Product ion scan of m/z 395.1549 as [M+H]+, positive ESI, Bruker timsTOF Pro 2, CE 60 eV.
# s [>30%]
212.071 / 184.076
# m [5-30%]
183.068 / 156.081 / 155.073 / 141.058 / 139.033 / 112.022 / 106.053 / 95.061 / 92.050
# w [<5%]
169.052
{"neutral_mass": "394.1463", "precursor_ion": "C21H23N4O2S+", "formula": "C21H22N4O2S", "groups": "amide; thioether; benzene ring; pyridine; pyrazole", "smiles": "Cc1ccc(Oc2ccc(C(=O)N3CCSCC3c3cnn(C)c3)cc2)nc1"}
